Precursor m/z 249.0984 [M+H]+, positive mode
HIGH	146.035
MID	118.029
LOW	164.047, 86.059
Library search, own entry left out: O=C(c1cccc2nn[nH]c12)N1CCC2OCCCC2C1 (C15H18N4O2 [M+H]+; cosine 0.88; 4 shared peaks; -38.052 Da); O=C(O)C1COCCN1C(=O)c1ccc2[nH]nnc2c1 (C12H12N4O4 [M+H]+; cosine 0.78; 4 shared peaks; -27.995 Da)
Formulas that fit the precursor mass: C11H12N4O3 (+0.7 ppm), C6H15F3N4OS (-3.0 ppm), C11H15ClF2N2 (+7.8 ppm), C9H9FN8 (-9.3 ppm); 14 CHNOPSFCl formulas within 10 ppm
Based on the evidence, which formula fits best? C11H12N4O3
Which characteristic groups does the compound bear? carboxylic acid, amide, benzene ring
Any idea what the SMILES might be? O=C(O)CCCNC(=O)c1ccc2[nH]nnc2c1
Instrument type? Bruker timsTOF Pro 2
Energy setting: 20 eV
CCS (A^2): 155.9
